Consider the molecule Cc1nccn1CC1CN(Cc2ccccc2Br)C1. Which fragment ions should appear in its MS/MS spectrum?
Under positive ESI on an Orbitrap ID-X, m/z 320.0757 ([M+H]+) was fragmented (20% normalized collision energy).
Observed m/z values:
123.0914	9	C7H11N2+
135.0915	3	C8H11N2+
168.9647	24	C7H6Br+
197.9910	3	C8H9BrN+
238.0225	7	C11H13BrN+
320.0754	100	C15H19BrN3+
